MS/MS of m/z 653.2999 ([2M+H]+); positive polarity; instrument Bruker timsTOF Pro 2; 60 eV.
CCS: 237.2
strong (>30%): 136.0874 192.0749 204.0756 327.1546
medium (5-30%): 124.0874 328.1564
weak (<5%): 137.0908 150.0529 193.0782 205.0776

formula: C14H17F3N6
fragments: 204.0756 C8H9F3N3+; 192.0749 C7H9F3N3+; 136.0874 C7H10N3+; 124.0874 C6H10N3+
smiles: CCc1cc(NCc2nnc3n2CCC(C(F)(F)F)C3)ncn1
